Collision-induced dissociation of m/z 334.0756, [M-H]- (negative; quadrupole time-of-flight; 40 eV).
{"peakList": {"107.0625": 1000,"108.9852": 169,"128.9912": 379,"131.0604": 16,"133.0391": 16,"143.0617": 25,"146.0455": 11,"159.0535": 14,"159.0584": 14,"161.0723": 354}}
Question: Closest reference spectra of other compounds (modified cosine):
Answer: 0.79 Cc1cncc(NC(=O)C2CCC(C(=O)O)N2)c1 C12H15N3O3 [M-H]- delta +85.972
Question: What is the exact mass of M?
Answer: 335.0837
Question: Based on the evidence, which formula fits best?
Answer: C16H15ClFN3O2
Question: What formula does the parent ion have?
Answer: C16H14ClFN3O2-
Question: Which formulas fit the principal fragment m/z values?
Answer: 161.0723 C9H9N2O-; 128.9912 C6H3ClF-; 108.9852 C6H2Cl-
Question: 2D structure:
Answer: Cc1ccc(NC(=O)CCNC(=O)c2ccc(Cl)cc2F)nc1
